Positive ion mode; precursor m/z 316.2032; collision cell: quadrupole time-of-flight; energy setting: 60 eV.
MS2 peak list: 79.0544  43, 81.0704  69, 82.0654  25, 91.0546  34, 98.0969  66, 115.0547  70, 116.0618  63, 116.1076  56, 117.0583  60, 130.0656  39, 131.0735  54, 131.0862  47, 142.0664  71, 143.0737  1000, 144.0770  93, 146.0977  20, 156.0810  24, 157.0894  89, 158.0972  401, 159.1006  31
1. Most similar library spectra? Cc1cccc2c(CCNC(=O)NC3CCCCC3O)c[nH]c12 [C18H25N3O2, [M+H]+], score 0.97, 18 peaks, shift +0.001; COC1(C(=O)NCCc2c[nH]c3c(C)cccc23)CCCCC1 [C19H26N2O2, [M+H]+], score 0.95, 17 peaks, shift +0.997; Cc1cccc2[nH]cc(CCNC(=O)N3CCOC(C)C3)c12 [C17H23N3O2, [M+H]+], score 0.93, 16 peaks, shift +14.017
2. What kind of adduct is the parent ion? [M+H]+
3. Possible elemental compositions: C15H26FN3O3 (+0.3 ppm), C9H27FN7O2P (+3.6 ppm), C18H25N3O2 (+4.0 ppm), C15H29ClF3N (+5.9 ppm); 19 CHNOPSFCl formulas within 10 ppm
4. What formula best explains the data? C18H25N3O2
5. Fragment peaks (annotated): 158.0972 C11H12N+; 157.0894 C11H11N+; 143.0737 C10H9N+
6. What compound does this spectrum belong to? 2-(hydroxymethyl)-3-methyl-N-[2-(6-methyl-1H-indol-3-yl)ethyl]pyrrolidine-1-carboxamide
7. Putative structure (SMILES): Cc1ccc2c(CCNC(=O)N3CCC(C)C3CO)c[nH]c2c1
